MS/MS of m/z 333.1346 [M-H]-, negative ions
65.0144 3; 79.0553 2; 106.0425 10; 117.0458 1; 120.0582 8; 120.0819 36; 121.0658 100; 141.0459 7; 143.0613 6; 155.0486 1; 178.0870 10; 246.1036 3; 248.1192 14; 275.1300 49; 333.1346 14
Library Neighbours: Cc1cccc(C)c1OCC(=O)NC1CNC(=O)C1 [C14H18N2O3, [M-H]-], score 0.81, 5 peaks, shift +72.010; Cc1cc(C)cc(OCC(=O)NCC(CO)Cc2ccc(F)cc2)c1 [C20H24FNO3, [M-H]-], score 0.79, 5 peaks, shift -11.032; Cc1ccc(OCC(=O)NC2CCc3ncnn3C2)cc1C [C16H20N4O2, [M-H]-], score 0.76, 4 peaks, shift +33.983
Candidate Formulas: C16H24F2O3S (+1.4 ppm), C16H22ClF3N2 (-1.5 ppm), C19H18N4O2 (-3.3 ppm); 30 CHNOPSFCl formulas within 5 ppm
Formula: C19H18N4O2
Groups: amide, benzene ring
Name: 2-(3,5-dimethylphenoxy)-N'-(2-quinoxalinylmethylene)acetohydrazide
Smiles: Cc1cc(C)cc(OCC(=O)NN=Cc2cnc3ccccc3n2)c1
Instrument: Orbitrap ID-X, MSn scans merged into one pseudo-MS2
Collision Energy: stepped or merged NCE 20/30/40/60
